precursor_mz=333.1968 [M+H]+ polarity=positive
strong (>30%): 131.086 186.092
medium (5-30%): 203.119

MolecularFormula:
C22H24N2O
Write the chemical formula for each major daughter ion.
203.119 C12H15N2O+, 186.092 C12H12NO+, 131.086 C10H11+
Output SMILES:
O=C(CCCc1c[nH]c2ccccc12)NC1CCCc2ccccc21
MS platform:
Bruker timsTOF Pro 2
Energy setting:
20 eV
Collision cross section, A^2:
178.1
